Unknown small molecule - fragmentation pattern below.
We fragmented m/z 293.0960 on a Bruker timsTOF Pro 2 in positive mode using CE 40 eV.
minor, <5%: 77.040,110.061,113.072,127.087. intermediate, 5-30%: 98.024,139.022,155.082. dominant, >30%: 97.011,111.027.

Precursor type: [M+H]+
Give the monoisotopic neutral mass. 292.0882
Which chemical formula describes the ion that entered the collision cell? C14H17N2O3S+
Elemental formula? C14H16N2O3S
Functional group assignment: amide; imide; thiophene
Name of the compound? N-cyclopropyl-N-(2,5-dioxopyrrolidin-3-yl)-3-(thiophen-3-yl)propanamide
Structural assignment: O=C1CC(N(C(=O)CCc2ccsc2)C2CC2)C(=O)N1
